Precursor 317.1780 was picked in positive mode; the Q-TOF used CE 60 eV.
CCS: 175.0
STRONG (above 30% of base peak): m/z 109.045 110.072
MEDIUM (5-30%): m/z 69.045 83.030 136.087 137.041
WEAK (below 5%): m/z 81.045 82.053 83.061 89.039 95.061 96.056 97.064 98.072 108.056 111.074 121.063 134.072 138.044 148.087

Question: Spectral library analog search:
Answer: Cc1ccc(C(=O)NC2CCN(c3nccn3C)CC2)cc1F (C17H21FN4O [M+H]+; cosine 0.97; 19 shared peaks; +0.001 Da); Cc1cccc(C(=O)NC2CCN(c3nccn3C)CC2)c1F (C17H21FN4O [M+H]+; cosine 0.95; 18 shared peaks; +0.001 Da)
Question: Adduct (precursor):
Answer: [M+H]+
Question: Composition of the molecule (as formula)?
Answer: C17H21FN4O
Question: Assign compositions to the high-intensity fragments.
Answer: 137.041 C8H6FO+; 136.087 C7H10N3+; 109.045 C7H6F+; 83.061 C4H7N2+; 82.053 C4H6N2+; 69.045 C3H5N2+
Question: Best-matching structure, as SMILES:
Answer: Cc1c(F)cccc1C(=O)NC1CCN(c2nccn2C)CC1
